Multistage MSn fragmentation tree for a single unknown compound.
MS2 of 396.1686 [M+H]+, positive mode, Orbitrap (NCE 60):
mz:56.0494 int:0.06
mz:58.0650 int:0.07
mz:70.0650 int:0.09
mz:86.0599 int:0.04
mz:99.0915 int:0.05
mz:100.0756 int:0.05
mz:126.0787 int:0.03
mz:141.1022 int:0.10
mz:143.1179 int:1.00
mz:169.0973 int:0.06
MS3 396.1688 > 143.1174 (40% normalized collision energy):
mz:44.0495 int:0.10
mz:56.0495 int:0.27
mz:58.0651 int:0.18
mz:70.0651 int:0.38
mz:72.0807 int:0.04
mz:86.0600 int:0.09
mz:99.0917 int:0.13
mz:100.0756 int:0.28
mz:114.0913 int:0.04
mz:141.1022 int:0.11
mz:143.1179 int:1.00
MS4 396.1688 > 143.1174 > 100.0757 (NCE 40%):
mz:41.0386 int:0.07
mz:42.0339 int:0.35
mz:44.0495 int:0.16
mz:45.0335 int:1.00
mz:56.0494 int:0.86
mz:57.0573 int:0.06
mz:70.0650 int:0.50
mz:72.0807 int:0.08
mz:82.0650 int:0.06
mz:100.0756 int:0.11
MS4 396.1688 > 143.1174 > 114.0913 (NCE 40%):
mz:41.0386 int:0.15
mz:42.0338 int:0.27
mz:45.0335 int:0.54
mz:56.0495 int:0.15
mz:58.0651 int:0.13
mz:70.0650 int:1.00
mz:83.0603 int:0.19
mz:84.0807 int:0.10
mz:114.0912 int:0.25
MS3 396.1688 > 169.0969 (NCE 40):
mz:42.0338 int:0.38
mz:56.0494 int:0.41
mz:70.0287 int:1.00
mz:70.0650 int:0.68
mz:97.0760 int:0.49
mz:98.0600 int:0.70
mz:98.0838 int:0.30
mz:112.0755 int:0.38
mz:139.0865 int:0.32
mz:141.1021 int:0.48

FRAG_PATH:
C19H27ClN3O4+ -(C12H12ClNO3)-> C7H15N2O+ -(C2H5N)-> C5H10NO+
C19H27ClN3O4+ -(C12H12ClNO3)-> C7H15N2O+ -(CH3N)-> C6H12NO+
C19H27ClN3O4+ -(C11H14ClNO2)-> C8H13N2O2+
Formula	C19H26ClN3O4
Smiles	O=C(Nc1cc(Cl)ccc1OCC1CCCO1)N1CCN2CCOCC2C1
